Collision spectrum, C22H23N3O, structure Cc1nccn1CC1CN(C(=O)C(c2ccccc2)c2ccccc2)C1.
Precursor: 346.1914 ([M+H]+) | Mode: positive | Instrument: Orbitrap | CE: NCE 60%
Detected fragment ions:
productMz = [70.065,82.065,83.060,94.065,95.060,121.076,123.091,152.062,158.096,165.070,166.077,167.085]
relInt = [18,4,10,2,4,3,20,18,3,18,7,100]
assignment = ["C4H8N+","C5H8N+","C4H7N2+","C6H8N+","C5H7N2+","C7H9N2+","C7H11N2+","","C11H12N+","C13H9+","C13H10+","C13H11+"]
